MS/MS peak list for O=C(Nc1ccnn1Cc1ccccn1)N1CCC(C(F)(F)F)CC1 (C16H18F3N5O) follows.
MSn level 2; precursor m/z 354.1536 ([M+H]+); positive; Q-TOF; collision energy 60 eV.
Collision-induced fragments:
77.0211 ... 3 (C3H3F2+); 92.0505 ... 100; 97.0459 ... 10; 117.0530 ... 4 (C6H7F2+); 118.0476 ... 5 (C5H6F2N+);
131.0608 ... 3; 138.0531 ... 2 (C5H7F3N+); 201.0779 ... 6 (C10H9N4O+)
